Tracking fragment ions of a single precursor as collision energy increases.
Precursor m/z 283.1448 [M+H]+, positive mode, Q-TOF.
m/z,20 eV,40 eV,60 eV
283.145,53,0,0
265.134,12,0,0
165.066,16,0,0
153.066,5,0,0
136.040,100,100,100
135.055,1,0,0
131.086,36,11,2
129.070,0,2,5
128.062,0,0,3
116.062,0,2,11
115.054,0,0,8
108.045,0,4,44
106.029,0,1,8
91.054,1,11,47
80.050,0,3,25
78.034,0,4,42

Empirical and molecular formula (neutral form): C17H18N2O2. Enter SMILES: Cn1cccc(C(=O)NCC2CC2c2ccccc2)c1=O.
